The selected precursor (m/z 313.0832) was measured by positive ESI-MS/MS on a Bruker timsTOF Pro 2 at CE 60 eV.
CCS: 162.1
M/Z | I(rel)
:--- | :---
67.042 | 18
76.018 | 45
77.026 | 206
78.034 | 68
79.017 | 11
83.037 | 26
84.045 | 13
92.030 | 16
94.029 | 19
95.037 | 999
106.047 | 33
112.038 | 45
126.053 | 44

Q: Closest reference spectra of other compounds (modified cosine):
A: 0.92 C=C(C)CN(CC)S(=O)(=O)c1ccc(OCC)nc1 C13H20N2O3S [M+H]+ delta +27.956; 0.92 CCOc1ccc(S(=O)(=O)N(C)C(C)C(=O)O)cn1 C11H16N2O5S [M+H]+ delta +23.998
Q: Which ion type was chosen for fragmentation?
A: [M+H]+
Q: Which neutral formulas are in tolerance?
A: C11H15F3N2O3S (+1.2 ppm), C16H13ClN4O (-6.0 ppm), C7H17ClF3N4O2P (+9.4 ppm), C16H15ClF2O2 (+9.8 ppm); 71 CHNOPSFCl formulas within 10 ppm
Q: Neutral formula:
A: C11H15F3N2O3S
Q: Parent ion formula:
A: C11H16F3N2O3S+
Q: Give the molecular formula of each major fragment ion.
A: 126.053 C4H7F3N+, 95.037 C5H5NO+, 78.034 C5H4N+, 77.026 C5H3N+, 76.018 C5H2N+
Q: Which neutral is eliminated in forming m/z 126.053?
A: C7H9NO3S
Q: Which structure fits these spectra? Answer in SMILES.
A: CCOc1ccc(S(=O)(=O)N(CC)CC(F)(F)F)cn1
